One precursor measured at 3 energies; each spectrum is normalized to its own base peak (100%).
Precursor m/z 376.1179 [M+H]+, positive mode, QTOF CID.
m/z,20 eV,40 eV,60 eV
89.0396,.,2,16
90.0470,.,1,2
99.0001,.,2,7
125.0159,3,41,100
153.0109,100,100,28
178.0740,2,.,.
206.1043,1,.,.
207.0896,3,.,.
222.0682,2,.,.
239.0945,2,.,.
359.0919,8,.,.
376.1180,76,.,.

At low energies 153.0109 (C8H6ClO+) dominates the spectrum; 125.0159 (C7H6Cl+) does so at high energies.
fragments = 153.0109 C8H6ClO+, 125.0159 C7H6Cl+, 89.0396 C7H5+
formula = C17H18ClN5O3
smiles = Cc1ccc(Cl)cc1C(=O)N1CCC(NC(=O)c2cc(C(N)=O)[nH]n2)C1
